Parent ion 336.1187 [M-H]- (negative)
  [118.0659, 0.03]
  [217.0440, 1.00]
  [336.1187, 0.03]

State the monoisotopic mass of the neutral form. 337.1249. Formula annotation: C19H19N3OS. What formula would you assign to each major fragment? 217.0440 C11H9N2OS-. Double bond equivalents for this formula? 12. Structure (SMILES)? Cc1cc2nc(SCC(=O)N3CCc4ccccc43)[nH]c2cc1C. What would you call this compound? 2-(2,3-dihydro-1H-indol-1-yl)-2-oxoethyl 5,6-dimethyl-1H-benzimidazol-2-yl sulfide. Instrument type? Orbitrap ID-X. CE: NCE 20%.
